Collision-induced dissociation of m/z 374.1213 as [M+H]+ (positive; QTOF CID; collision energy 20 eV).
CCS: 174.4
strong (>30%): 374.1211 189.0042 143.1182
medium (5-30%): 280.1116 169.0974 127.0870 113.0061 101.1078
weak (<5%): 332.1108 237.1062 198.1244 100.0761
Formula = C15H23N3O4S2
Smiles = CCS(=O)(=O)c1ccc(CNC(=O)N2CCCN(C(C)=O)CC2)s1
